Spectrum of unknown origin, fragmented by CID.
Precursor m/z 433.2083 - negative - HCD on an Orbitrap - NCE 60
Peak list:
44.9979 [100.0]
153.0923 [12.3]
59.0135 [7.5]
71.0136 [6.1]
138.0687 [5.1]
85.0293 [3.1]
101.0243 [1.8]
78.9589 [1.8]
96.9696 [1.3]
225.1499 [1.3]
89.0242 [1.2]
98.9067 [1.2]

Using [M+HCOO]-, the arithmetic 433.2083 - 44.9982 gives 388.2101 Da for M.
Mass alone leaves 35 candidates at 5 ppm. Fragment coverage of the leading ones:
C14H29N8O3P +0.2 ppm, 99%
C15H29ClN8O2 -0.3 ppm, 99%
C16H32F3N2O3P -0.4 ppm, 99%
C19H32O8 +1.0 ppm, 97%
C20H31ClF2N2O +2.1 ppm, 99%
Fragment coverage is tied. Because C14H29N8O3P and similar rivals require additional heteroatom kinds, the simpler C19H32O8 is chosen (+1.0 ppm; RDBE 4).
How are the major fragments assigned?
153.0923 C9H13O2-, loss of C11H20O8
138.0687 C8H10O2-, loss of C12H23O8
85.0293 C4H5O2-, loss of C16H28O8
71.0136 C3H3O2-, loss of C17H30O8
59.0135 C2H3O2-, loss of C18H30O8; acetate or sugar cross-ring ion
44.9979 CHO2-, loss of C19H32O8
Fragmentation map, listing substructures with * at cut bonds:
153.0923 *C1(O)C(C)CC(=O)CC1(C)C
71.0136 *C(O)C(*)CO
Solution: Dihydroroseoside (C19H32O8), SMILES CC(C=CC1(O)C(C)CC(=O)CC1(C)C)OC1OC(CO)C(O)C(O)C1O.
